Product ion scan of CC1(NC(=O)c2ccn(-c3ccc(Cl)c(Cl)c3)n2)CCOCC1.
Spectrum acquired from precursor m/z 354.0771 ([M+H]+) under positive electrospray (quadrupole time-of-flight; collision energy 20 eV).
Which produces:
{99.0812, 3} C6H11O+;{238.9784, 75} C10H5Cl2N2O+;{256.0044, 100} C10H8Cl2N3O+;{257.0031, 12};{354.0781, 2} C16H18Cl2N3O2+
CCS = 183.8
